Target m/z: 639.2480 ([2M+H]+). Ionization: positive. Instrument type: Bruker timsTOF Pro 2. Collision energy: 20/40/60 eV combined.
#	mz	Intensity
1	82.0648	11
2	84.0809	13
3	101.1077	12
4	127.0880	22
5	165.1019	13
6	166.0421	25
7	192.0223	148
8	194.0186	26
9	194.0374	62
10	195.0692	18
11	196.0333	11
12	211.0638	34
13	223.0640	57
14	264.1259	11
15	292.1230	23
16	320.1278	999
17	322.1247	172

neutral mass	319.1200
formula	C15H18ClN5O
precursor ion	C30H37Cl2N10O2+
fragments	320.1278 C15H19ClN5O+
groups	amide, primary amine, benzene ring, pyrrolidine, aryl chloride
smiles	Cc1c(C(=O)N2CCC(CN)C2)nnn1-c1ccccc1Cl
